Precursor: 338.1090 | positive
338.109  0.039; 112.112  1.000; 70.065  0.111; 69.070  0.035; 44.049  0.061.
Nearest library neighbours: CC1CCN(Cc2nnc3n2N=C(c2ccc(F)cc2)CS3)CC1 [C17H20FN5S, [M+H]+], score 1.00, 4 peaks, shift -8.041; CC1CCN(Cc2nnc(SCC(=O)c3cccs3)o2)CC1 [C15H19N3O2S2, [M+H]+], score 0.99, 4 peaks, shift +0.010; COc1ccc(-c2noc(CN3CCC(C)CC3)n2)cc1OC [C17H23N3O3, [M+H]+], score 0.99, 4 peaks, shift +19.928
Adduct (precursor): [M+H]+
Calc. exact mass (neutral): 337.1016
Molecular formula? C16H20ClN3OS
Q: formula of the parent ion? C16H21ClN3OS+
Suggested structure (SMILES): o1c(CN2CCC(C)CC2)nnc1SCc1ccc(Cl)cc1
Which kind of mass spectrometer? Orbitrap ID-X
Which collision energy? NCE 20/30/60 merged
